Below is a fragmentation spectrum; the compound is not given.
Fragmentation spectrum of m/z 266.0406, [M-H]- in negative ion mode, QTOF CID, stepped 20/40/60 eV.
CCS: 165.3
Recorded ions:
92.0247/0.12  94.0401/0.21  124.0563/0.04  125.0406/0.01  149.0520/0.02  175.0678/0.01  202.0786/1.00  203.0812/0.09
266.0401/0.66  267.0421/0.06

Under [M-H]-, neutral M equals 266.0406 + 1.0073 = 267.0479 Da.
33 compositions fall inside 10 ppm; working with C11H10FN3O2S (+0.4 ppm; RDBE 8).
So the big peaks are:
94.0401 C4H4N3-, loss of C7H5FO2S
92.0247 C4H2N3-, loss of C7H7FO2S
Which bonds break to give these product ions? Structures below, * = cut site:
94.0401 *Nc1ncccn1
92.0247 *Nc1ncccn1
We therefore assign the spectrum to Cc1ccc(S(=O)(=O)Nc2ncccn2)cc1F, a compound of formula C11H10FN3O2S.
